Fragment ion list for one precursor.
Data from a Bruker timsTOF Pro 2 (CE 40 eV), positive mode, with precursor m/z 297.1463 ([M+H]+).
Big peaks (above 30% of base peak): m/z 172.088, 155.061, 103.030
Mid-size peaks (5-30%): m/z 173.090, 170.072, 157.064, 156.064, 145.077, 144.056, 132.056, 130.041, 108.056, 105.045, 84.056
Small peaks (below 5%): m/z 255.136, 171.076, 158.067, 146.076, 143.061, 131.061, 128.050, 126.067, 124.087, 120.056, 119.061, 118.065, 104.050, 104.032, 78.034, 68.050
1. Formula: C15H16N6O
2. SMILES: CC(=O)Nc1ccn(C2CCN(c3ncccc3C#N)C2)n1
